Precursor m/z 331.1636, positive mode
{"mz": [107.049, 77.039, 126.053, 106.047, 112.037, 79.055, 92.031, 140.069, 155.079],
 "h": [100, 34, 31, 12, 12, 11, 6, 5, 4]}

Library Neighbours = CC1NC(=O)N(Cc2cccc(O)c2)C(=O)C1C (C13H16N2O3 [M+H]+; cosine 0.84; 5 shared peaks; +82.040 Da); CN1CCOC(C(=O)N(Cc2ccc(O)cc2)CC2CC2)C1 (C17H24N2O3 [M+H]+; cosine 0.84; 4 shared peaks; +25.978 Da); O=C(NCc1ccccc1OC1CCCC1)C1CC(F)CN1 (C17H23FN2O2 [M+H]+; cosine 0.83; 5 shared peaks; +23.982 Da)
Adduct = [M+H]+
Formula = C16H21F3N2O2
Fragments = 126.053 C4H7F3N+; 107.049 C7H7O+; 77.039 C6H5+
Diagnostic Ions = 77.039 = phenyl
Name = 2-(3-hydroxyphenyl)-1-[6-methyl-4-(2,2,2-trifluoroethyl)-1,4-diazepan-1-yl]ethan-1-one
Smiles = CC1CN(CC(F)(F)F)CCN(C(=O)Cc2cccc(O)c2)C1
Instrument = Bruker timsTOF Pro 2
Collision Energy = 60 eV
Ccs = 170.4
